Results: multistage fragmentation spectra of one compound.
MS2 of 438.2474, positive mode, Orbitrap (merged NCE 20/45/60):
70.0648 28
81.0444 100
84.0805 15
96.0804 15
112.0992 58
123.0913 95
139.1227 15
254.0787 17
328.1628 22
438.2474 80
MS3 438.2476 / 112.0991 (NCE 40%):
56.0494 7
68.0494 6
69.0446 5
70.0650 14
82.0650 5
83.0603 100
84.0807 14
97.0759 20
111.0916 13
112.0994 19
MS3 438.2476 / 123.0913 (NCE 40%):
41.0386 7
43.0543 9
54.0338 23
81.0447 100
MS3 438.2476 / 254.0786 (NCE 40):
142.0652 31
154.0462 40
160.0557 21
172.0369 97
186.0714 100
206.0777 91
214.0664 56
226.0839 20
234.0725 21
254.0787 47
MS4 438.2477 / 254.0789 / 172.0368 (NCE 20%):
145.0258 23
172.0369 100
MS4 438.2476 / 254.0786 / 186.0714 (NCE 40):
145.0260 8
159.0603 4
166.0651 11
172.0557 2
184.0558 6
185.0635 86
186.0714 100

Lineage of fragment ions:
C22H31F3N5O+, minus C16H19F3N3O gives C6H12N2+
C22H31F3N5O+, minus C15H20F3N3O gives C7H11N2+
C22H31F3N5O+, minus C9H20N4 gives C13H11F3NO+, minus C5H6O gives C8H5F3N+
ADDUCT	[M+H]+
FORMULA	C22H30F3N5O
SMILES	C1CCN(Cc2nccn2C(C)C)CCN1C(C)C(=O)Nc1ccccc1C(F)(F)F
